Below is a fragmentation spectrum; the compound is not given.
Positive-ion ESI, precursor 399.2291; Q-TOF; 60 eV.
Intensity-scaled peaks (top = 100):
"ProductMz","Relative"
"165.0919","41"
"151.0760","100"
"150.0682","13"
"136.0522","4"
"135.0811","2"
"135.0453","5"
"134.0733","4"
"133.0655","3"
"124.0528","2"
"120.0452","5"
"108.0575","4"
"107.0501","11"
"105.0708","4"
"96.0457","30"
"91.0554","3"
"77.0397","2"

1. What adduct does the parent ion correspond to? [M+H]+
2. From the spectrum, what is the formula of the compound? C23H30N2O4
3. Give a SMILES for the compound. CCC(CC)(C(=O)N1CCC(Oc2cccnc2)C1)c1ccc(OC)c(OC)c1
4. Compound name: 2-(3,4-dimethoxyphenyl)-2-ethyl-1-[3-(pyridin-3-yloxy)pyrrolidin-1-yl]butan-1-one
